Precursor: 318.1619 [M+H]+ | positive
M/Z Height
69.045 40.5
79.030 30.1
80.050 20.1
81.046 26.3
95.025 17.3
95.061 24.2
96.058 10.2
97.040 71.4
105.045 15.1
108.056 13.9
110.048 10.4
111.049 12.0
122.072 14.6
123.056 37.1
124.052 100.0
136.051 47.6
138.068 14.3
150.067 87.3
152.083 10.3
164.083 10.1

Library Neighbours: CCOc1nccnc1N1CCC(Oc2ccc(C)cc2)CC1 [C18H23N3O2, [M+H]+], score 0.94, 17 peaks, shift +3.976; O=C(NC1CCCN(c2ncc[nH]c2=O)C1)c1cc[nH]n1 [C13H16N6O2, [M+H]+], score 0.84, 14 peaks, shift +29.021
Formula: C17H20FN3O2
Smiles: CCOc1nccnc1N1CCC(Oc2ccc(F)cc2)CC1
Instrument: Bruker timsTOF Pro 2
Collision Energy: 60 eV
Ccs: 177.9
